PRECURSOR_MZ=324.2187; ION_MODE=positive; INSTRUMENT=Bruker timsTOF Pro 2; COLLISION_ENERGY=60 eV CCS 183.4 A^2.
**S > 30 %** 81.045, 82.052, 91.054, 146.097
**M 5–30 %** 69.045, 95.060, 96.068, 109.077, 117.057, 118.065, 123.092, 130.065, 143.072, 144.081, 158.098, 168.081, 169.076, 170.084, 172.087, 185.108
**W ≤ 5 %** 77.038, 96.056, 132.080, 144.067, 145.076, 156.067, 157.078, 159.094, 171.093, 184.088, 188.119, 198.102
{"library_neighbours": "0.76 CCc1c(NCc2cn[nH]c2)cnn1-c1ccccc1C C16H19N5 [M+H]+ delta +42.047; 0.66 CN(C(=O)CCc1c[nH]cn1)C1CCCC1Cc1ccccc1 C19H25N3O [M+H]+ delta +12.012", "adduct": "[M+H]+", "candidate_formulas": "C19H25N5 (+1.3 ppm), C16H26FN5O (-2.2 ppm), C19H30FNS (+9.7 ppm), C17H35Cl2N (-10.0 ppm); 17 CHNOPSFCl formulas within 10 ppm", "formula": "C19H25N5", "fragments": "169.076 C11H9N2+, 123.092 C7H11N2+, 96.068 C5H8N2+, 95.060 C5H7N2+, 91.054 C7H7+, 82.052 C4H6N2+, 81.045 C4H5N2+, 69.045 C3H5N2+", "smiles": "CCc1c(NCc2cncn2C(C)C)cnn1-c1ccccc1C"}
